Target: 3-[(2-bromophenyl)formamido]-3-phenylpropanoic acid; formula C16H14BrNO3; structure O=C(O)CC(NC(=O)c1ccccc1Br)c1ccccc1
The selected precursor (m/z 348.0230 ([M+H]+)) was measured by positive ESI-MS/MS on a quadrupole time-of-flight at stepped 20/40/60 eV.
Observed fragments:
strong (>30%): 79.054 107.049 131.050 154.950 182.945 199.971
medium (5-30%): 77.039 103.054 149.060 288.002
weak (<5%): 75.023 76.031 106.065 330.013
CCS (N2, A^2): 165.9
